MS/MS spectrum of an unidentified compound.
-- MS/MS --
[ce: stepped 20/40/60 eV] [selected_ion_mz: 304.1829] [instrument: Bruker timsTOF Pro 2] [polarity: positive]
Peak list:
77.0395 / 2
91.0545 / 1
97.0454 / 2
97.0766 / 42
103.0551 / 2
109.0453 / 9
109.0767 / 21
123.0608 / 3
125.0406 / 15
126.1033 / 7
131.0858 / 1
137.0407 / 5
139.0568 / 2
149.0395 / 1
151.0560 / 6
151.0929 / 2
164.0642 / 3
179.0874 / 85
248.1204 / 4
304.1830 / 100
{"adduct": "[M+H]+", "formula": "C17H22FN3O", "smiles": "Cc1cc(CNC2CC(C)(C)Oc3cc(F)ccc32)n(C)n1"}
